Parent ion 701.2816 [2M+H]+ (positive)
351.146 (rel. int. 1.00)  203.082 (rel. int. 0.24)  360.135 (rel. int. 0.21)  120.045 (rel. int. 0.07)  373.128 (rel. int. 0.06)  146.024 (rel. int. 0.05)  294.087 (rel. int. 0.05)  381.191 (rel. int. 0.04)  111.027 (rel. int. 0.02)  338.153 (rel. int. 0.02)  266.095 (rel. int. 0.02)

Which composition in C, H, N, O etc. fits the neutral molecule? C19H18N4O3
Which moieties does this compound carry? amide, lactam, urea, benzene ring
Can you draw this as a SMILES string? O=C1CN(C(=O)c2ccc(NC(=O)NC3CC3)cc2)c2ccccc2N1
Proper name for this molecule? 3-cyclopropyl-1-[4-(3-oxo-1,2,3,4-tetrahydroquinoxaline-1-carbonyl)phenyl]urea
Which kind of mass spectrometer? Bruker timsTOF Pro 2
CE: 20/40/60 eV combined
CCS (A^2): 255.4
